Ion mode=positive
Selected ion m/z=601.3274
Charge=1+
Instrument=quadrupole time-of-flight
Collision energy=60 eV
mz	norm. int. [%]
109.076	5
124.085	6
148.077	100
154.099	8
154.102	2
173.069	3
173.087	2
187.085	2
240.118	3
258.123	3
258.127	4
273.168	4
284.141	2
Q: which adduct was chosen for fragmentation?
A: [2M+H]+
Q: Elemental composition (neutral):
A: C16H20N4O2
Q: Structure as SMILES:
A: n1(C)cc(N(CC)C(=O)C2NCCOc3ccccc32)cn1
Q: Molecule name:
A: N-ethyl-N-(1-methyl-1H-pyrazol-4-yl)-2,3,4,5-tetrahydro-1,4-benzoxazepine-5-carboxamide
